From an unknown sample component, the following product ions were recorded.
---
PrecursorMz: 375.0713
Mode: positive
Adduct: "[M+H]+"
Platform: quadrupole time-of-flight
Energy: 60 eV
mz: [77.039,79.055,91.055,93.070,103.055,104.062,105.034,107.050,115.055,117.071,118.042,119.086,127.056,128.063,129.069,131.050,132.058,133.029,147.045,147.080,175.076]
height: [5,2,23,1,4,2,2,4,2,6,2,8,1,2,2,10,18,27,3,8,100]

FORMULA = C18H19BrN2O2
SMILES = CC(NC(=O)c1ccc2c(c1)C(C)(C)CO2)c1ccc(Br)cn1
NAME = N-[1-(5-bromopyridin-2-yl)ethyl]-3,3-dimethyl-2,3-dihydro-1-benzofuran-5-carboxamide
